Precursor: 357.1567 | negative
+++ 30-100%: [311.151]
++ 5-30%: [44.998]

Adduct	[M+HCOO]-
Neutral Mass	312.1586
Formula	C17H20N4O2
Precursor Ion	C18H21N4O4-
Fragments	311.151 C17H19N4O2-
Rdbe	10
Smiles	O=C(NCc1cccc(O)c1)C1CCN(c2cnccn2)CC1
Instrument	Orbitrap ID-X
Collision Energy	20% (normalized)
